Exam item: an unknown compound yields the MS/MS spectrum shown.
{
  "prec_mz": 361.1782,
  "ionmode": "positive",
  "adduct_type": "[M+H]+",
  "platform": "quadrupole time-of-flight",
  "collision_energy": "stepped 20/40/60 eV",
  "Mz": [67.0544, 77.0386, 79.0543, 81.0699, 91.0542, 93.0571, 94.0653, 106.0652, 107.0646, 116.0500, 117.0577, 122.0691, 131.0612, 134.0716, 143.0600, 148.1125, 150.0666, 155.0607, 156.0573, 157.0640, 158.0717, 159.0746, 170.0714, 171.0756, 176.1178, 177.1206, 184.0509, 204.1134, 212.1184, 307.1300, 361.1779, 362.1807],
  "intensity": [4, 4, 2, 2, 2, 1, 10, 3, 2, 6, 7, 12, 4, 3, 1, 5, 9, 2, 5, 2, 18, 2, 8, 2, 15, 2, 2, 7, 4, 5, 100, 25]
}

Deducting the [M+H]+ adduct from the precursor gives 361.1782 - 1.0073 = 360.1709 Da.
Neutral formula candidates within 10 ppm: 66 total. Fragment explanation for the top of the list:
C17H21FN6O2 -0.2 ppm, 75%
C18H25N4O2P -1.6 ppm, 74%
C20H20N6O +3.0 ppm, 74%
Result: C20H20N6O (+3.0 ppm, RDBE 14). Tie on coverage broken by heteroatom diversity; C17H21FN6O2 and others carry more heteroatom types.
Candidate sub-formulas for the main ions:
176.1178 C10H14N3+, loss of C10H7N3O
170.0714 C10H8N3+, loss of C10H13N3O
158.0717 C9H8N3+, loss of C11H13N3O
117.0577 C8H7N+, loss of C12H14N5O
116.0500 C8H6N+, loss of C12H15N5O
Everything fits c1cc(-c2noc(C3CCc4nnn(C5CCC5)c4C3)n2)c2cc[nH]c2c1, a C20H20N6O molecule.
